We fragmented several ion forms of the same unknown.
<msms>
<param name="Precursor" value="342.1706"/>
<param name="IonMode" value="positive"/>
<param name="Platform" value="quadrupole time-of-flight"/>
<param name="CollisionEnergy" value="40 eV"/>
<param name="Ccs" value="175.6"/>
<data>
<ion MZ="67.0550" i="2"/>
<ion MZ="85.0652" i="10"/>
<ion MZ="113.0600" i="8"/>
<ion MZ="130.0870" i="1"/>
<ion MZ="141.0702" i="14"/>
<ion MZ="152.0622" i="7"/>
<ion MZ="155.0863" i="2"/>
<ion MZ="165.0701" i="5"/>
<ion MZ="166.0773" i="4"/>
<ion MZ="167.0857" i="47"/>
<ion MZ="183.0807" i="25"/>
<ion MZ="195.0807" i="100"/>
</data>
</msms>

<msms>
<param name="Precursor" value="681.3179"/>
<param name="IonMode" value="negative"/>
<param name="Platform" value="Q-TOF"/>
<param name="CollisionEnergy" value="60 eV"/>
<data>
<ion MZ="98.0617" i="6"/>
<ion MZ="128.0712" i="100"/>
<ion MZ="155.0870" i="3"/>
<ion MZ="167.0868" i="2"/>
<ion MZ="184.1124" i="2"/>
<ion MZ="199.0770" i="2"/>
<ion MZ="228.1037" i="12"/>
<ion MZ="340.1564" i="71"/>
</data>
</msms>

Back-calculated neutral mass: 341.1633 from 342.1706 as [M+H]+, 341.1626 from 681.3179 as [2M-H]-.
1. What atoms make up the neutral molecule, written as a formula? C20H23NO4
2. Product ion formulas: from the [M+H]+ precursor, 195.0807 C14H11O+; 183.0807 C13H11O+; 167.0857 C13H11+; 141.0702 C11H9+; 85.0652 C5H9O+
3. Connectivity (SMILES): O=C(O)C(CNC(=O)C1CCCOC1)Cc1ccc2ccccc2c1
